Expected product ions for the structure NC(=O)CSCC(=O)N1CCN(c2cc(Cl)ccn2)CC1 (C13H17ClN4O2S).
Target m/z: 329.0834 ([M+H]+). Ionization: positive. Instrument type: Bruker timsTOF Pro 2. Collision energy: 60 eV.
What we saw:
30-100%: 111.995 [C5H3ClN+]	153.022 [C7H6ClN2+]	155.037 [C7H8ClN2+]	181.053 [C9H10ClN2+]
5-30%: 128.025	129.022 [C5H6ClN2+]	141.022 [C6H6ClN2+]	166.029	167.037 [C8H8ClN2+]	168.034	179.037 [C9H8ClN2+]	182.051
